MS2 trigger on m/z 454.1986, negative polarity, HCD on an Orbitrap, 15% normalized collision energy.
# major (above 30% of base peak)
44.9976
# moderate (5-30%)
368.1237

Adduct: [M+HCOO]-
Formula: C23H27N3O4
